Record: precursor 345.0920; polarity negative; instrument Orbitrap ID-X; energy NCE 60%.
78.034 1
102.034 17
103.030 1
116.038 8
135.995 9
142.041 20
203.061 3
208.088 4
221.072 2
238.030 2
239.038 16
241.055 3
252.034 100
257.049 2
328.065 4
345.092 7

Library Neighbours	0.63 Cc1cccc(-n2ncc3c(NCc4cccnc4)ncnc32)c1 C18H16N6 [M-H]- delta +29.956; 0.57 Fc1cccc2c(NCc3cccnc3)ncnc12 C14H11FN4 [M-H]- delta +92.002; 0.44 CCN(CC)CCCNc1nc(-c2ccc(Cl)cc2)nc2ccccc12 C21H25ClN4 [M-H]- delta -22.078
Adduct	[M-H]-
Formula	C20H15ClN4
Fragments	328.065 C20H11ClN3-; 252.034 C14H7ClN3-; 239.038 C14H8ClN2-; 142.041 C8H4N3-
Neutral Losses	H3N (ammonia) to 328.065
Smiles	Clc1ccc(-c2nc(NCc3cccnc3)c3ccccc3n2)cc1
